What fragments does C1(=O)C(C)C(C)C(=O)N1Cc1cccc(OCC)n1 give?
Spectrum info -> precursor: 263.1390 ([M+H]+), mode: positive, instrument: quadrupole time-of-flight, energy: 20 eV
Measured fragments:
# dominant (>30%)
263.139 [C14H19N2O3+],235.108 [C12H15N2O3+]
# intermediate (5-30%)
217.097 [C12H13N2O2+],108.045 [C6H6NO+]
